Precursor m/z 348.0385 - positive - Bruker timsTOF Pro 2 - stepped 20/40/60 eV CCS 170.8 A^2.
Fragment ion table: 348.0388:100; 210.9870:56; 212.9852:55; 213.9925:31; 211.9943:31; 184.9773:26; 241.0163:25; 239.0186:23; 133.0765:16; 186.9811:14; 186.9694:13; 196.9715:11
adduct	[M+H]+
formula	C12H18BrN3O2S
smiles	CN(C1CCN(c2cncc(Br)c2)CC1)S(C)(=O)=O
